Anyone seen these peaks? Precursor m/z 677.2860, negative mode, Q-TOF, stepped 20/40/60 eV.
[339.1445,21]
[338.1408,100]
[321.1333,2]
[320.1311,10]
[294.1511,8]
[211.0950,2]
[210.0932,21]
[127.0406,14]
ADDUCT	[2M-H]-
FORMULA	C20H21NO4
FRAGMENTS	338.1408 C20H20NO4-, 210.0932 C14H12NO-, 127.0406 C6H7O3-
SMILES	CC(C)(CC(=O)Nc1cccc(-c2ccc3c(c2)CCO3)c1)C(=O)O
